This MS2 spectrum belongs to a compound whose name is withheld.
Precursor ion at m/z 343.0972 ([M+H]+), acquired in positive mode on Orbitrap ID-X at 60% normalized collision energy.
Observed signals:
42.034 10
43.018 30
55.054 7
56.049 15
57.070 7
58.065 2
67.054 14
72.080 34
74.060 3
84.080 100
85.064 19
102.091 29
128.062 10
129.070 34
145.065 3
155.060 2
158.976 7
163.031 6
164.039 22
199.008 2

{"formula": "C16H20Cl2N2O2", "smiles": "CC1OCCC1NC(=O)NC1CC(c2ccc(Cl)c(Cl)c2)C1"}
